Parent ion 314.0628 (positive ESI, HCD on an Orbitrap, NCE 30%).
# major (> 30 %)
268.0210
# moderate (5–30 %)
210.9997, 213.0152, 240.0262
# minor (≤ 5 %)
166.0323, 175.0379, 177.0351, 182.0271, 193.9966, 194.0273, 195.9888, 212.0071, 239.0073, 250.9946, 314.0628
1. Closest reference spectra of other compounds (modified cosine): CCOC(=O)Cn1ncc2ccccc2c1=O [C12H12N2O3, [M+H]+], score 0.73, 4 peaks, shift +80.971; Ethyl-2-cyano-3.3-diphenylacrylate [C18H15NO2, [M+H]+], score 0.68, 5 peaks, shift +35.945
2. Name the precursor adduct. [M+H]+
3. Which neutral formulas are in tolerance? C12H15N3O3S2 (+0.1 ppm), C17H9F2NO3 (+1.5 ppm), C9H16FN3O4S2 (-3.5 ppm), C7H10F3N7O2S (-4.3 ppm); 30 CHNOPSFCl formulas within 5 ppm
4. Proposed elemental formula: C12H15N3O3S2
5. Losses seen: C2H6O (ethanol) to 268.0210
6. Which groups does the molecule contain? ester; thioether; thiophene; pyrimidine
7. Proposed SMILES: O=C(CSc1nc2sc(C)c(C)c2c(=O)n1N)OCC
